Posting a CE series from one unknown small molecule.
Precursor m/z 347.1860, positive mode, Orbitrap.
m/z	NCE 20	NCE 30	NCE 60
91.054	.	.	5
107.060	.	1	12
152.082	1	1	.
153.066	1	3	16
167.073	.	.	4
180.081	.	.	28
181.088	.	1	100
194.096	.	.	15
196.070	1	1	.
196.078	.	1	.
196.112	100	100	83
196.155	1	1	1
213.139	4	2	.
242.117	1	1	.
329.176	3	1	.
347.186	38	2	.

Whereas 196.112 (C14H14N+) is the most intense fragment under gentle conditions, 181.088 (C13H11N+) prevails under harsh ones.
{"adduct": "[M+H]+", "formula": "C21H22N4O", "smiles": "Cc1ccc(CC(NC(=O)c2n[nH]c3c2CCC3)c2ccccn2)cc1"}
